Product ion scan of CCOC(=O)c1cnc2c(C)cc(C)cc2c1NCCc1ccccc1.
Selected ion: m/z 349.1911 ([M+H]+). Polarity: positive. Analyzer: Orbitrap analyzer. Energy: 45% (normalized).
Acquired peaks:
    Peak m/z       I(rel)
    321.1598          100
    303.1494           88
    105.0698           35
    277.1703           34
    349.1910           21
    185.1074           19
    199.0867           16
    212.0946           15
    285.1391           13
    217.0973           11
    273.1392            9
    258.1278            7
    229.0974            7
    257.1285            7
    275.1546            5
    197.1075            4
     91.0539            4
    288.1263            3
    274.1471            3
    173.1072            2
